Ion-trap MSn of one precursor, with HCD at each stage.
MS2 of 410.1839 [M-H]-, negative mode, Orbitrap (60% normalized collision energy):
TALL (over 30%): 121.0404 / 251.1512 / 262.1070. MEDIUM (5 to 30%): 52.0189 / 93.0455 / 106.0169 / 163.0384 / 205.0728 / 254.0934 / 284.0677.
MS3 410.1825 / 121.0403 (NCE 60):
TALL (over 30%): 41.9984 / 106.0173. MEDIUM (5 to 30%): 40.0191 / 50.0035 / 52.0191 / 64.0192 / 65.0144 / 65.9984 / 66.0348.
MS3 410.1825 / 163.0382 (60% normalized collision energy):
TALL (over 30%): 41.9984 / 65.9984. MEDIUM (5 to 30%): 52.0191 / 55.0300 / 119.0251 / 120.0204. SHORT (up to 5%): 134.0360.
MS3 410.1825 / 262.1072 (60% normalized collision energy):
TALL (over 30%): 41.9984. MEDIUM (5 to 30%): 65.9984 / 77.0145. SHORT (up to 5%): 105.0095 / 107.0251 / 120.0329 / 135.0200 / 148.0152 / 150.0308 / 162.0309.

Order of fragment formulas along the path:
C21H24N5O4-, minus C14H19N2O2 gives C7H5N3O2-
C21H24N5O4-, minus C9H10NO gives C12H14N4O3-
Q: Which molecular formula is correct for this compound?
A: C21H25N5O4
Q: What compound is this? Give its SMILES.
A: Cc1ccc(-n2c(=O)[nH]c3c(C(=O)NCCN4CCOCC4)cn(C)c3c2=O)cc1
